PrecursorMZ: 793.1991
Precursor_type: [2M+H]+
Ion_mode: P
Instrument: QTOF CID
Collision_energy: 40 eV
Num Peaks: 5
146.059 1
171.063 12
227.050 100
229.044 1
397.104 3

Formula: C18H18F2N2O4S
Smiles: COCC(NS(=O)(=O)c1ccc2c(c1)C(=O)NCC2)c1ccc(F)c(F)c1
